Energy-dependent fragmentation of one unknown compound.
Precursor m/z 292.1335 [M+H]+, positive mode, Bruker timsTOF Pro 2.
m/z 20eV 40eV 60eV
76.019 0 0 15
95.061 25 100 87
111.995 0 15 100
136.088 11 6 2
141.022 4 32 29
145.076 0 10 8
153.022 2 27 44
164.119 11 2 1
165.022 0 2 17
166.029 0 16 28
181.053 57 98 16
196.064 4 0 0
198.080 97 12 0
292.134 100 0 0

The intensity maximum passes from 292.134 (C14H19ClN5+) at low energy to 111.995 (C5H3ClN+) at high energy.
Annotate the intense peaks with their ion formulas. 198.080 C9H13ClN3+, 181.053 C9H10ClN2+, 166.029 C8H7ClN2+, 165.022 C8H6ClN2+, 153.022 C7H6ClN2+, 145.076 C9H9N2+, 141.022 C6H6ClN2+, 136.088 C7H10N3+
What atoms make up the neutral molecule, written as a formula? C14H18ClN5
Predicted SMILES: Cc1c[nH]nc1CNC1CCN(c2ncccc2Cl)C1
